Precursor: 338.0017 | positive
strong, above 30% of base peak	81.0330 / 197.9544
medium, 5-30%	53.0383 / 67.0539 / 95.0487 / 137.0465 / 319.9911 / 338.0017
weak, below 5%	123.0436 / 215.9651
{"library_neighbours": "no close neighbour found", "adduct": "[M+H]+", "formula": "C14H12BrNO4", "precursor_ion": "C14H13BrNO4+", "smiles": "c1(Br)cc(NC(=O)CCc2ccco2)cc(C(=O)O)c1", "instrument": "Orbitrap ID-X", "collision_energy": "merged NCE 20/30/60"}
